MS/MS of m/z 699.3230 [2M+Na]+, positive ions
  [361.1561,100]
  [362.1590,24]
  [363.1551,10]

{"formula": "C17H26N2O3S", "instrument": "Bruker timsTOF Pro 2", "collision_energy": "60 eV", "ccs": "266.2"}
